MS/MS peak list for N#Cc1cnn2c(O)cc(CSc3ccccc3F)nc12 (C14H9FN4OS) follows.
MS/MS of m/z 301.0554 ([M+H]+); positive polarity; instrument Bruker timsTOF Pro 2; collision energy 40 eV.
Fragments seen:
Large, above 30% of base peak	107.0479 / 119.0480 / 145.0512 [C7H5N4+] / 146.0592 / 174.0539 [C8H6N4O+]
Medium, 5-30%	68.0129 / 92.0369 / 106.0401 [C5H4N3+] / 118.0401 [C6H4N3+] / 141.0171 [C7H6FS+]
Small, below 5%	108.0433 / 133.0491 / 165.0159 / 177.0228 [C7H5N4S+]
Collision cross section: 164.4
